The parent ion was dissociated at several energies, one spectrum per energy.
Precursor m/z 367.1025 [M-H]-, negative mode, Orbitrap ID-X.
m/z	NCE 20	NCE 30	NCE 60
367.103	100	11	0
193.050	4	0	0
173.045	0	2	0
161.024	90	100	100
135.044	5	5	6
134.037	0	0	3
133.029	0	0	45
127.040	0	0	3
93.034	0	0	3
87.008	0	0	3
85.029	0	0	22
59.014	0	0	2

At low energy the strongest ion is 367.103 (C17H19O9-), but at high energy 161.024 (C9H5O3-) outgrows it.
Major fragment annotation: 161.024 C9H5O3-; 133.029 C8H5O2-; 85.029 C4H5O2-. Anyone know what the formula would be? C17H20O9. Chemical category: Organic oxygen compounds > Organooxygen compounds > Alcohols and polyols. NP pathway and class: Shikimates and Phenylpropanoids / Phenylpropanoids (C6-C3). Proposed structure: Oc1cc(C=CC(=O)OC2CC(O)(C(=O)OC)CC(O)C2O)ccc1O.
